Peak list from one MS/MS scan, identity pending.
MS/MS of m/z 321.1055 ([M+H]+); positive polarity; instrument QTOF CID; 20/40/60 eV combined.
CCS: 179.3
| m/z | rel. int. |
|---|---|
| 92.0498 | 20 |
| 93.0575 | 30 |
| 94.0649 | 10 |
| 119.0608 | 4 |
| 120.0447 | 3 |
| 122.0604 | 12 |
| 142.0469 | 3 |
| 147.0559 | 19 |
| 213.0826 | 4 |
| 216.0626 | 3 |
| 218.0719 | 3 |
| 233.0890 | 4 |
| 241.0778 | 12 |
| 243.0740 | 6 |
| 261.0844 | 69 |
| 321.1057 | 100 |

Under [M+H]+, neutral M equals 321.1055 - 1.0073 = 320.0982 Da.
Accurate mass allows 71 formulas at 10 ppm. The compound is C16H14F2N2O3 (+3.0 ppm, 10 rings plus double bonds).
Product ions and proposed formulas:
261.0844 C14H11F2N2O+, loss of C2H4O2
122.0604 C7H8NO+, loss of C9H7F2NO2
94.0649 C6H8N+, loss of C10H7F2NO3
93.0575 C6H7N+, loss of C10H8F2NO3
92.0498 C6H6N+, loss of C10H9F2NO3
Candidate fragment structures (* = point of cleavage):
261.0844 *C(NC(=O)c1ccc(C)nc1)c1cc(F)ccc1F
122.0604 *C(=O)c1ccc(C)nc1
94.0649 *c1ccc(C)nc1
93.0575 *c1ccc(C)nc1
Result: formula C16H14F2N2O3, SMILES N(C(=O)c1ccc(C)nc1)C(C(=O)OC)c1cc(F)ccc1F
